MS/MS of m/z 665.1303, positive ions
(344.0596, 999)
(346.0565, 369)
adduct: [2M+Na]+
neutral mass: 321.0703
formula: C15H16ClN3OS
fragments: 344.0596 C15H16ClN3NaOS+
rdbe: 9
instrument: Bruker timsTOF Pro 2
collision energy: 40 eV
ccs: 254.6
